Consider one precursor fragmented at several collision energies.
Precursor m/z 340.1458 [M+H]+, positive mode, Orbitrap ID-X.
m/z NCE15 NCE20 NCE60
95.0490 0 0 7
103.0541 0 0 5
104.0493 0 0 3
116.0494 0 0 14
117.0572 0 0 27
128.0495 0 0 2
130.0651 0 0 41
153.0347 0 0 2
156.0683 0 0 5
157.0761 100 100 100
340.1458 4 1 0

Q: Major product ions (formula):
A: 157.0761 C10H9N2+, 130.0651 C9H8N+, 117.0572 C8H7N+, 116.0494 C8H6N+
Q: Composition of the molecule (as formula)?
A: C19H18FN3O2
Q: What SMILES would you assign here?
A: COc1cccc(C(=O)N(C)Cc2ccn(-c3ccccc3)n2)c1F
